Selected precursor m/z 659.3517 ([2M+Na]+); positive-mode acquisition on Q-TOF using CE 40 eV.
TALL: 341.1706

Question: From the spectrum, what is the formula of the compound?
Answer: C15H22N6O2
